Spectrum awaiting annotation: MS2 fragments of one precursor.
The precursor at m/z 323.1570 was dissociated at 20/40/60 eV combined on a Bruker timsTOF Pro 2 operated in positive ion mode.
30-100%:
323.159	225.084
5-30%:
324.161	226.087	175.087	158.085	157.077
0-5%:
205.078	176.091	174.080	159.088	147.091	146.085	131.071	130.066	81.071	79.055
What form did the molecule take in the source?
[M+H]+
Which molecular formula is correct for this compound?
C17H20F2N2O2
Structural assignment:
C1CC(O)CCC1Nc1cc(C)nc2ccc(OC(F)F)cc12
